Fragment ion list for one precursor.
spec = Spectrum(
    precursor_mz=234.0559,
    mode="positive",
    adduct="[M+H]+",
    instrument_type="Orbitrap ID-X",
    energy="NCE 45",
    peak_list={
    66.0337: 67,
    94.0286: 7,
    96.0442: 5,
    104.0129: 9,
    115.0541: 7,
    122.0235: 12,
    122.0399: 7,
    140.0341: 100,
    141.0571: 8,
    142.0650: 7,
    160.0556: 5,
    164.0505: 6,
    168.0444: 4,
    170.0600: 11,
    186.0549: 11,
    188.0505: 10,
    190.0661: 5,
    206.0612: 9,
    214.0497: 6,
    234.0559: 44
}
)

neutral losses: CO (carbon monoxide) to 206.0612, CH2O2 (formic acid (or H2O + CO)) to 188.0505
formula: C12H8FNO3
smiles: O=C(O)c1ccnc(Oc2ccccc2F)c1
